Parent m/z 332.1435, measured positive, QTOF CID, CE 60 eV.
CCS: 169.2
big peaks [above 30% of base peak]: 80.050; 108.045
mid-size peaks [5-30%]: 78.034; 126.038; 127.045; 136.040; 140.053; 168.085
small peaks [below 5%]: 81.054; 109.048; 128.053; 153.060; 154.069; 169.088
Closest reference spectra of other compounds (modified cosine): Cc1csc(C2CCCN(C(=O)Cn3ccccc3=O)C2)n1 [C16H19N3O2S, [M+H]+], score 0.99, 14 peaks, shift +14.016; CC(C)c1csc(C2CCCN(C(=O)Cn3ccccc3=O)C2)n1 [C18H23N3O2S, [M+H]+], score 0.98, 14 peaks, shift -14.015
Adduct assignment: [M+H]+
Formula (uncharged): C17H21N3O2S
Structure, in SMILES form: C(C(=O)N1CCCC(c2nc(CC)cs2)C1)n1ccccc1=O
